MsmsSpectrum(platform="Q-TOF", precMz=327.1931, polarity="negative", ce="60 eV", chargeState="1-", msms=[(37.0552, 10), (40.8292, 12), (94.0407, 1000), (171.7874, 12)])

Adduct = [M-H]-
Neutral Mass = 328.2012
Formula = C17H24N6O
Fragments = 94.0407 C4H4N3-
Rdbe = 9
Smiles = CC(C)Cc1cc(C(=O)N2CCC(Nc3cccnn3)CC2)[nH]n1
